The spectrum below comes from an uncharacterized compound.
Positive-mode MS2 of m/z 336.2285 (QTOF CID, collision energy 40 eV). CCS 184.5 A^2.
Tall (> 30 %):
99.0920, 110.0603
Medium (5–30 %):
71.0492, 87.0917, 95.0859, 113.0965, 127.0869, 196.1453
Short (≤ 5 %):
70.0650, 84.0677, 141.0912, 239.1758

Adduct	[M+H]+
Neutral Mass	335.2209
Precursor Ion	C18H30N3O3+
Fragments	113.0965 C7H13O+, 110.0603 C6H8NO+, 99.0920 C5H11N2+
Formula	C18H29N3O3
Rdbe	6
Groups	amide; tertiary amine; piperazine
Smiles	CCC1OCCCC1C(=O)N1CCN(Cc2nc(C)c(C)o2)CC1
